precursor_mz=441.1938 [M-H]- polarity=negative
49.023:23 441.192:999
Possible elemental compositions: C19H31F4N2O3P (+0.5 ppm), C23H27FN4O4 (-1.3 ppm), C21H27ClN8O (+3.3 ppm), C21H35ClN4S2 (+4.3 ppm), C26H26F4N2 (-4.8 ppm); 81 CHNOPSFCl formulas within 5 ppm. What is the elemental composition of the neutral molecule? C23H27FN4O4. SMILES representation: Cc1[nH]c(C=C2C(=O)Nc3ccc(F)cc32)c(C)c1C(=O)NCC(O)CN1CCOCC1. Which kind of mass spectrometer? Orbitrap ID-X. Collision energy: NCE 20.
